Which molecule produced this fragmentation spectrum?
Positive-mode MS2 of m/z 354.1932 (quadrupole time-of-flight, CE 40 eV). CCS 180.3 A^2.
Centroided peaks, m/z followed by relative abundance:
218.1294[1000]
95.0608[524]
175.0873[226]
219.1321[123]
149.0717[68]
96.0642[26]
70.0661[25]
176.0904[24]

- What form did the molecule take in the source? [M+H]+
- Neutral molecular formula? C19H23N5O2
- Deduced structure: n1(C)cc(CCC(=O)N2CCN(c3nc4cc(C)ccc4o3)CC2)cn1
